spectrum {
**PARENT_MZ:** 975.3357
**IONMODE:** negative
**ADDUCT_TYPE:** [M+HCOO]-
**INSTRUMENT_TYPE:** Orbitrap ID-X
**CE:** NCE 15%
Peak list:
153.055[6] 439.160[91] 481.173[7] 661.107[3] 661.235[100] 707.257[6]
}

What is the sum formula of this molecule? C42H58O23. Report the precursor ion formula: C43H59O25-. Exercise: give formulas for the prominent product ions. 707.257 C34H43O16-, 661.235 C29H41O17-. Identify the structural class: Organic oxygen compounds / Organooxygen compounds. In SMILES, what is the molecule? CC(=O)OCC1OC(OC(CC(=O)OCc2ccc(OC3OC(CO)C(O)C(O)C3O)cc2)(CC(C)C)C(=O)OCc2ccc(OC3OC(CO)C(O)C(O)C3O)cc2)C(O)C(O)C1O. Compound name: Gymnoside III. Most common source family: Orchidaceae.
